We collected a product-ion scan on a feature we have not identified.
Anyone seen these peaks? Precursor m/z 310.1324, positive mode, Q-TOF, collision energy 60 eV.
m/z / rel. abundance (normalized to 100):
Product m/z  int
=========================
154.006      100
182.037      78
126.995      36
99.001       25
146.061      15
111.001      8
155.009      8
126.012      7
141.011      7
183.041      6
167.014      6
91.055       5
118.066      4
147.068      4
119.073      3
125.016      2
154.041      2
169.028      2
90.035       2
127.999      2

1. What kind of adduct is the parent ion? [M+H]+
2. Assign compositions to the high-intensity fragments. 182.037 C9H9ClNO+, 154.006 C7H5ClNO+, 146.061 C9H8NO+, 126.995 C6H4ClO+, 99.001 C5H4Cl+
3. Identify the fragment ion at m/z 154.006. C7H5ClNO+
4. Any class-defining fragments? 125.016 = chlorobenzyl
5. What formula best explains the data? C15H20ClN3O2
6. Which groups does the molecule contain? amide; primary amine; aniline nitrogen; benzene ring; pyrrolidine; aryl chloride
7. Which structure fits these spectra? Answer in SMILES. NCC1CCN(C(=O)CN2CCOc3ccc(Cl)cc32)C1
